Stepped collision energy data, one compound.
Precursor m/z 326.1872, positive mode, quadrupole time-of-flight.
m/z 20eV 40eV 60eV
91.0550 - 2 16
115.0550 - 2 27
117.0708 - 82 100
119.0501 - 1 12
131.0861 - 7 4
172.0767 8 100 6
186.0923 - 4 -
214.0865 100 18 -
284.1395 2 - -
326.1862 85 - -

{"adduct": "[M+H]+", "fragments": "214.0865 C13H12NO2+; 172.0767 C11H10NO+; 91.0550 C7H7+", "formula": "C19H23N3O2", "smiles": "c1(-c2ccc(C)cc2)cnc(CCC(=O)N(CCC#N)C(C)C)o1"}
